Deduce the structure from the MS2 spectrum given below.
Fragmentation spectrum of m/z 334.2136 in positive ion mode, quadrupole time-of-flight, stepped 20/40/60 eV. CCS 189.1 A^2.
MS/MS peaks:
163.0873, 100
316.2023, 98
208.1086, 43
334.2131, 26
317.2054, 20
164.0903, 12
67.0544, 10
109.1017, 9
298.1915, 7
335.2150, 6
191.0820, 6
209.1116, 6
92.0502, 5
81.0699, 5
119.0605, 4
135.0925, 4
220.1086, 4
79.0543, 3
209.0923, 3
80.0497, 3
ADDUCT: [M+H]+
FORMULA: C18H27N3O3
SMILES: O=C(NCC1(O)CCCCCC1)c1cc(N2CCOCC2)ccn1
